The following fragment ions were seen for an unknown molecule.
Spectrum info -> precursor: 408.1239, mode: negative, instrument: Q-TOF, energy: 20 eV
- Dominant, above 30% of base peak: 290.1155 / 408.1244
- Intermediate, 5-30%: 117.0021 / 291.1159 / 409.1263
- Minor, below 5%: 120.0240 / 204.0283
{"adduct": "[M-H]-", "neutral_mass": "409.1308", "formula": "C18H23N3O6S", "rdbe": "9", "smiles": "O=C(NCC(=O)N1CCN(C2CCS(=O)(=O)C2)CC1)c1ccc2c(c1)OCO2"}
